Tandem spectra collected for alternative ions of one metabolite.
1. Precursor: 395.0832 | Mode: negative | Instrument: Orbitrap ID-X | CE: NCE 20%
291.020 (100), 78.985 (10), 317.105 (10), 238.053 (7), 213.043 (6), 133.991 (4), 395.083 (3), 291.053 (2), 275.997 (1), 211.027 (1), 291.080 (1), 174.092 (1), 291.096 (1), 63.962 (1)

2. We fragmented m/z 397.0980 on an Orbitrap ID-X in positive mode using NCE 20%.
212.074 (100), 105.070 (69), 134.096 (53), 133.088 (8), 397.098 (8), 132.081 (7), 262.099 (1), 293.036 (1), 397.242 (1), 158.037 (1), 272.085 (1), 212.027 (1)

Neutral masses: 396.0905 from 395.0832 as [M-H]-, 396.0907 from 397.0980 as [M+H]+.
Anyone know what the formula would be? C18H21ClN2O4S. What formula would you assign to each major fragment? from the [M-H]- precursor, 317.105 C17H18ClN2O2-; 291.020 C10H12ClN2O4S-; 238.053 C11H12NO3S-; 213.043 C9H10ClN2O2-; 78.985 CH3O2S-. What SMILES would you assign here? COc1ccc(NC(=O)CN(CCc2ccccc2)S(C)(=O)=O)cc1Cl.
